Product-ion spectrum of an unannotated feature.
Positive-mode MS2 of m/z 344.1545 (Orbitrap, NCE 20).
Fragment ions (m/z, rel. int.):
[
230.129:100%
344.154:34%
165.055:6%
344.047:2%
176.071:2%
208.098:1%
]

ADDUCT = [M+H]+
FORMULA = C17H21N5OS
SMILES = c1(N2CCCC(C(=O)Nc3nc(C)cs3)C2)cc2c(nn1)CCC2
NAME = 1-{5H,6H,7H-cyclopenta[c]pyridazin-3-yl}-N-(4-methyl-1,3-thiazol-2-yl)piperidine-3-carboxamide
